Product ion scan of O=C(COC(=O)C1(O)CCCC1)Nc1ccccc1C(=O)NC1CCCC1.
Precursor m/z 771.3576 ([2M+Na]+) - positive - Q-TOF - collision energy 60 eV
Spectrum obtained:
m/e	Height	annotation
237.1001	3	C13H14N2NaO+
245.1282	2	C14H17N2O2+
267.1109	7	C14H16N2NaO2+
285.1211	12	C14H18N2NaO3+
312.0836	6	C15H15NNaO5+
397.1746	100	C20H26N2NaO5+
